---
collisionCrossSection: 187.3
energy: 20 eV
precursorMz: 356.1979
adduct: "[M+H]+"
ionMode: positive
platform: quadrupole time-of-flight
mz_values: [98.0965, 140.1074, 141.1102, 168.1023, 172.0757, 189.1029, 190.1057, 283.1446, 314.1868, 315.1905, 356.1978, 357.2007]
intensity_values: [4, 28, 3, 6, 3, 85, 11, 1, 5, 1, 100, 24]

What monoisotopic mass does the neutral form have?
355.1896
What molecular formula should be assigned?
C20H25N3O3
Connectivity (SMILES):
COc1cc(CNC(=O)C(NC(C)=O)C2CCCC2)c2ccccc2n1
